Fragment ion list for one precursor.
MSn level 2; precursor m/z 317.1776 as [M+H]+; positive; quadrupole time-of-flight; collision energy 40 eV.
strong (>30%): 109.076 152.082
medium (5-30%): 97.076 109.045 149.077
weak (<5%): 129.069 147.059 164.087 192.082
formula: C17H21FN4O
smiles: Cc1c(CNC(=O)N2CCCC2c2ccc(F)cc2)cnn1C
